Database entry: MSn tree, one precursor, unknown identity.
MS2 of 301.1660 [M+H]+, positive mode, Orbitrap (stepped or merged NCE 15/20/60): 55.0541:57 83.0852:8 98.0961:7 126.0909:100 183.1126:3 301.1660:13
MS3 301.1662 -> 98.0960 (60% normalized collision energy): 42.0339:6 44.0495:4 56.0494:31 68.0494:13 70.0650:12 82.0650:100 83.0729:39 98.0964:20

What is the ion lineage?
C16H21N4O2+ -(C10H9N3O2)-> C6H12N+
Q: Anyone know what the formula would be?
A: C16H20N4O2
Q: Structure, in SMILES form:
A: O=C(NCc1nc(-c2ccccc2)no1)N1CCCCCC1
